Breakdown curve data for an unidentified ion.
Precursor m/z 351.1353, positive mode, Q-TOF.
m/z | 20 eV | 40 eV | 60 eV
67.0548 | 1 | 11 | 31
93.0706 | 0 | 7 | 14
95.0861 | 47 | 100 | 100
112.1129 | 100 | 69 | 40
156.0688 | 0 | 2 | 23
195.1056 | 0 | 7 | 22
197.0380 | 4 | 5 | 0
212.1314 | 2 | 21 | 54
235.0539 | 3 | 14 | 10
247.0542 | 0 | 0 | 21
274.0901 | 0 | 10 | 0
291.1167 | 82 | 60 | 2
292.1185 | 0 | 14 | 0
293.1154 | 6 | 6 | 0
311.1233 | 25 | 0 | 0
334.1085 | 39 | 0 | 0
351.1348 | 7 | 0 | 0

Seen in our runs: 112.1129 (C7H14N+) tops the low-energy scan, 95.0861 (C7H11+) tops the high-energy scan.
1. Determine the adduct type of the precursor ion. [M+H]+
2. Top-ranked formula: C15H21F3N2O2S
3. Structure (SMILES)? CS(=O)(=O)c1ccc(NC2CCCC(CN)C2)c(C(F)(F)F)c1
